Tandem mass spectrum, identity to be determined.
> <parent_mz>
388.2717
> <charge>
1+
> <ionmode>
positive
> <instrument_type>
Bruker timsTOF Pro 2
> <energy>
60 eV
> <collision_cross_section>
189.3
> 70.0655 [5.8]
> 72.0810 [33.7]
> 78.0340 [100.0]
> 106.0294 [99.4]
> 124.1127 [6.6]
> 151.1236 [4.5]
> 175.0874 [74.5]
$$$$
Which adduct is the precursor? [M+H]+
Determine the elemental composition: C21H33N5O2
Identify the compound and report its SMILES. CN(C)CCN1CCC(CNC(=O)C2CCCN2C(=O)c2ccccn2)CC1
